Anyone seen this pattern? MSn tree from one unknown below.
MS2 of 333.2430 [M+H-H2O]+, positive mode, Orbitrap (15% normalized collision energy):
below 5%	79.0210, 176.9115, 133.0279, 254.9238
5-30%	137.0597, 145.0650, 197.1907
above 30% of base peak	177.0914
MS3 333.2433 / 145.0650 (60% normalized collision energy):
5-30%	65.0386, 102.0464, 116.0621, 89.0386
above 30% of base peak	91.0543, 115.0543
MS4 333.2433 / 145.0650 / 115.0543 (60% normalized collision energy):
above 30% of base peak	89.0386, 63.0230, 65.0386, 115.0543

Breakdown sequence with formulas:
C21H33O3+, minus C11H24O2 gives C10H9O+, minus CH2O gives C9H7+
{"formula": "C21H34O4", "name": "10-Gingerol", "smiles": "C(CCCCCCCC)C(O)CC(=O)CCc1ccc(O)c(OC)c1", "reported_from": "Zingiber officinale, Zingiber zerumbet"}
